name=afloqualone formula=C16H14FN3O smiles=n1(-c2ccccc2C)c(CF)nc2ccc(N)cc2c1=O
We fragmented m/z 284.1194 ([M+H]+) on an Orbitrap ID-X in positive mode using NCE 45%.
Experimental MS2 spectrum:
**INTENSE (over 30%)** 146.0599, 151.0665
**MODERATE (5 to 30%)** 65.0385, 91.0541, 92.0493, 110.0599, 118.0524, 130.0650, 150.0712, 176.0618, 193.0644, 194.0722, 223.1103, 249.0893, 264.1127, 284.1193
**FAINT (up to 5%)** 93.0697, 117.0572, 118.0649, 131.0603
